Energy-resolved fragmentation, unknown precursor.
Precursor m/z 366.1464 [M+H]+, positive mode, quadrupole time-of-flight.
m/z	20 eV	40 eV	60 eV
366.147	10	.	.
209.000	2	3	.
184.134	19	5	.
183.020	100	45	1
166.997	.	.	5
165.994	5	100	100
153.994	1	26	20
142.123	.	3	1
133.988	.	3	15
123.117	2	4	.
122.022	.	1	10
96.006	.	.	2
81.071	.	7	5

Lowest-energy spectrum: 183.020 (C5H6F3N2S+) on top. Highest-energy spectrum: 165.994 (C5H3F3NS+) on top.
1. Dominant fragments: 184.134 C10H18NO2+, 183.020 C5H6F3N2S+, 165.994 C5H3F3NS+, 153.994 C4H3F3NS+, 133.988 C4H2F2NS+
2. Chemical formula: C15H22F3N3O2S
3. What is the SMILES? CC(C)C1OCCCC1CNC(=O)NCc1nc(C(F)(F)F)cs1
